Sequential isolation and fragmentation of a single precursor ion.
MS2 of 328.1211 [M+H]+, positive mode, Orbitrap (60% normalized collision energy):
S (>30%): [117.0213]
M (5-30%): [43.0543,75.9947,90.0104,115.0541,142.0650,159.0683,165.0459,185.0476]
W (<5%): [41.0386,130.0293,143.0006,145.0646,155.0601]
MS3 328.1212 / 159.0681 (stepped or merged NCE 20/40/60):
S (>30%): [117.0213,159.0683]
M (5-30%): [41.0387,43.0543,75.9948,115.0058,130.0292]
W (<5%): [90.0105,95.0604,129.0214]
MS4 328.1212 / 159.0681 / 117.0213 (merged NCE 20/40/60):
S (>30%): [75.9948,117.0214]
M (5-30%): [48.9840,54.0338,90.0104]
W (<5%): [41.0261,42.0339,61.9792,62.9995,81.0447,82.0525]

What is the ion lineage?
C18H19ClN3O+, minus C11H7NO gives C7H12ClN2+, minus C3H6 gives C4H6ClN2+
1. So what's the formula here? C18H18ClN3O
2. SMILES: CCCc1nn(C)c(C(=O)Nc2ccc3ccccc3c2)c1Cl
